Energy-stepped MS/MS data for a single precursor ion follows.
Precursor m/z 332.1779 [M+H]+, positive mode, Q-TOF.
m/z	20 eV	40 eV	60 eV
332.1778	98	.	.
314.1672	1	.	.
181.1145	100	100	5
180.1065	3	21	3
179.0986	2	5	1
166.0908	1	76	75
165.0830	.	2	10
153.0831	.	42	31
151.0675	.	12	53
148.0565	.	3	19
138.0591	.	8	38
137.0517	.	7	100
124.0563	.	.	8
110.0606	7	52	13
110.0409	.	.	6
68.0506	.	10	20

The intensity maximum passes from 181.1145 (C10H14FN2+) at low energy to 137.0517 (C7H6FN2+) at high energy.
{"fragments": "181.1145 C10H14FN2+, 180.1065 C10H13FN2+, 166.0908 C9H11FN2+, 153.0831 C8H10FN2+, 151.0675 C8H8FN2+, 148.0565 C9H7FN+, 138.0591 C7H7FN2+, 137.0517 C7H6FN2+", "formula": "C18H22FN3O2", "smiles": "Cc1noc(C)c1CCC(=O)N1CCCN(C)c2ccc(F)cc21"}
